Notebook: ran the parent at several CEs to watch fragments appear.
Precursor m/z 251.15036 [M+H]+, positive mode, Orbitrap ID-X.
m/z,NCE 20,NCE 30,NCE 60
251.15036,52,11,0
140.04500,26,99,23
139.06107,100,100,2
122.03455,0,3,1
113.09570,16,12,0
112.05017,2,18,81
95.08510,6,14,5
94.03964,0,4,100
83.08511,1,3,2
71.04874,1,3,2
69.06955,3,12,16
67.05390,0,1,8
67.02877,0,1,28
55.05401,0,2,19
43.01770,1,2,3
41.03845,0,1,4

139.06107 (C5H7N4O+) rules the low-energy spectrum, and 94.03964 (C4H4N3+) rules the high-energy one.
- what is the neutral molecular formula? C12H18N4O2
- SMILES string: CCC1(NC(=O)c2nccnc2N)CCOCC1
